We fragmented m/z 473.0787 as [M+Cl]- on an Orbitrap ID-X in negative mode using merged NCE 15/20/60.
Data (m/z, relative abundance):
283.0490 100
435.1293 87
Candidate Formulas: C22H19ClN4O4 (-0.4 ppm), C16H28ClN4O2PS2 (+3.0 ppm), C20H23F5OS2 (-4.0 ppm), C19H19FN2O9 (+4.2 ppm); 146 CHNOPSFCl formulas within 5 ppm
Formula: C22H19ClN4O4
Rdbe: 15
Groups: amide; methoxy; aniline nitrogen; benzene ring; pyridine; aryl chloride
Smiles: COc1cc(CNc2cccc(-c3nc4ncccc4o3)c2)cc(Cl)c1OCC(N)=O
